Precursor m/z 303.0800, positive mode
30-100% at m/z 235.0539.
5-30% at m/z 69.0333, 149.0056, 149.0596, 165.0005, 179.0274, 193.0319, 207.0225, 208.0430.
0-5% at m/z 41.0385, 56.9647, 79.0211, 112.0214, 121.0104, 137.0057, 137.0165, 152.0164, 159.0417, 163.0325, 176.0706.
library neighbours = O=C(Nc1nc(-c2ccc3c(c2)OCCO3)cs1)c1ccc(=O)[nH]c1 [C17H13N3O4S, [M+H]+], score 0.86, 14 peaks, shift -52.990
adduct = [M+H]+
neutral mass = 302.0725
candidate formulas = C15H14N2O3S (+0.7 ppm), C12H18ClF3OS (+2.7 ppm), C12H21ClF2S2 (-4.6 ppm); 30 CHNOPSFCl formulas within 5 ppm
formula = C15H14N2O3S
smiles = O=C(Nc1nc(-c2ccc3c(c2)OCCO3)cs1)C1CC1
instrument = Orbitrap ID-X
collision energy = 60% (normalized)
